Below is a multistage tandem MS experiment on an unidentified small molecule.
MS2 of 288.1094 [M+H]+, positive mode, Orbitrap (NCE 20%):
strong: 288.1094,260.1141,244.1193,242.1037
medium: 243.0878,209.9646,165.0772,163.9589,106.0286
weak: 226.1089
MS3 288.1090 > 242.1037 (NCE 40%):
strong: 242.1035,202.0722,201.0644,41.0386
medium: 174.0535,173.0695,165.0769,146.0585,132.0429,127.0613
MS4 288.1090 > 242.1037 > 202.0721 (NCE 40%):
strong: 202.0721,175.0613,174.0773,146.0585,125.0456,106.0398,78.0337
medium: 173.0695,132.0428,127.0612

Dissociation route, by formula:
C13H14N5O3+ -(CH2O2)-> C12H12N5O+ -(C3H4)-> C9H8N5O+
Write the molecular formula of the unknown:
C13H13N5O3
Structural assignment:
Cc1nnc(NC(=O)c2ccc(C(=O)O)nc2)n1C1CC1
